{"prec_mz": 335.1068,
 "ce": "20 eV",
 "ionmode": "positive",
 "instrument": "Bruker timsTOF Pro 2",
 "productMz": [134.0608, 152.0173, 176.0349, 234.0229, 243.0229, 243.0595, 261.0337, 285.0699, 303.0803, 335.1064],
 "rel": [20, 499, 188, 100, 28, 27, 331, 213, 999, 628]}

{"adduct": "[M+H]+", "formula": "C16H18N2O4S", "groups": "carboxylic acid; amide; methoxy; benzene ring; thiazole", "smiles": "COCc1cc(NC(=O)c2scnc2C(C)C)cc(C(=O)O)c1"}
